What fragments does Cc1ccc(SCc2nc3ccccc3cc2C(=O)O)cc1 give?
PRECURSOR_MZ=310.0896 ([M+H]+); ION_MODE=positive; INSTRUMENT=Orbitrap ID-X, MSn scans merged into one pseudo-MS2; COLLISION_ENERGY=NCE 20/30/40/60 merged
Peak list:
143.073	999	C10H9N+
310.090	840	C18H16NO2S+
187.063	548	C11H9NO2+
186.055	225	C11H8NO2+
115.054	198
128.049	191	C9H6N+
292.079	170	C18H14NOS+
158.060	143	C10H8NO+
